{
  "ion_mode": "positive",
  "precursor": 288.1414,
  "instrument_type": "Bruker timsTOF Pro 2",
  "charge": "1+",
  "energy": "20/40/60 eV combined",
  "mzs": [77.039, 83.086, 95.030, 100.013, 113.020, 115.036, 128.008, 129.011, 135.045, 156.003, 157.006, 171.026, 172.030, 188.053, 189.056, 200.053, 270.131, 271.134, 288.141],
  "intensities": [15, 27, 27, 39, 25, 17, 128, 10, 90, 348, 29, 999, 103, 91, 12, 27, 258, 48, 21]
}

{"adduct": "[M+H]+", "formula": "C14H19F2NO3", "groups": "amide; alcohol; methoxy; benzene ring; aryl fluoride", "smiles": "c1(C(=O)NCCC(O)C(C)C)c(F)ccc(F)c1OC"}
